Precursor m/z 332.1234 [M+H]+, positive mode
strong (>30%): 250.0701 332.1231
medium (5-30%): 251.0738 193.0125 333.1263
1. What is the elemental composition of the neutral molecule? C17H18FN3OS
2. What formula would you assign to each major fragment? 250.0701 C13H13FNOS+, 193.0125 C10H6FOS+
3. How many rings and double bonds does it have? 10
4. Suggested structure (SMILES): Cc1c(C(=O)NCCCn2ccnc2C)sc2cccc(F)c12
5. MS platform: Bruker timsTOF Pro 2
6. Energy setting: 20 eV
7. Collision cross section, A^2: 177.4
